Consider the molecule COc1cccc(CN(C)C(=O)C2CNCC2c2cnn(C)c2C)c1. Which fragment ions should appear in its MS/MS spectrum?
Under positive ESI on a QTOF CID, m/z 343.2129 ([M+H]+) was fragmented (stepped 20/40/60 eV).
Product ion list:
- big peaks: 109.0764 [C6H9N2+] / 121.0659 [C8H9O+] / 343.2132 [C19H27N4O2+]
- mid-size peaks: 77.0388 [C6H5+] / 91.0544 [C7H7+] / 123.0906 [C7H11N2+] / 135.0906 [C8H11N2+] / 138.1030 [C7H12N3+] / 150.1030 [C8H12N3+] / 152.1075 [C9H14NO+] / 163.0870 [C9H11N2O+] / 164.1073 [C10H14NO+] / 192.1136 [C10H14N3O+] / 314.1860 [C18H24N3O2+]
- small peaks: 96.0445 [C5H6NO+] / 162.1030 [C9H12N3+]
